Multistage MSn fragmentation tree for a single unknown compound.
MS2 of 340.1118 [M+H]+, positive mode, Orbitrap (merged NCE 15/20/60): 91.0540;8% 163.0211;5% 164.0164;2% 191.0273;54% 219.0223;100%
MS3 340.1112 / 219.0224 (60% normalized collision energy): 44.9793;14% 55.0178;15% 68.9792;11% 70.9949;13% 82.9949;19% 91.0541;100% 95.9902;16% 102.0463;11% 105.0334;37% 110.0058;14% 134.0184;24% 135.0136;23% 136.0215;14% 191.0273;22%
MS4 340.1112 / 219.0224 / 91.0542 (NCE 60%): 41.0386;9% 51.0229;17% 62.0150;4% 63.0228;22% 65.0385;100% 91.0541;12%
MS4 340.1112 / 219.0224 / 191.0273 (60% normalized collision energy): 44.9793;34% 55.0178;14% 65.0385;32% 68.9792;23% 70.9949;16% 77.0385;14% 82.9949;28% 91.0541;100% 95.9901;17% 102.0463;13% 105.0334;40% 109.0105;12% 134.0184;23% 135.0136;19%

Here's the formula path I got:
C18H18N3O2S+, minus C8H11N gives C10H7N2O2S+, minus C3N2O2S gives C7H7+
C18H18N3O2S+, minus C8H11N gives C10H7N2O2S+, minus CO gives C9H7N2OS+
- Molecular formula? C18H17N3O2S
- What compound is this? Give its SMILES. Cc1cc(C)cc(NC(=O)CSc2ccc(-c3ccco3)nn2)c1
